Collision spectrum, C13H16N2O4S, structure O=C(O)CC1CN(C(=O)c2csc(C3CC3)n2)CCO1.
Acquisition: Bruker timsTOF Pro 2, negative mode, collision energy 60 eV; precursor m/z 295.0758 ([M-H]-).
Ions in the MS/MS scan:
peaks = [(73.010,4),(90.036,9),(93.045,5),(111.998,3),(124.023,100),(132.032,12),(150.044,5),(152.038,3),(164.055,4)]
Collision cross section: 171.3
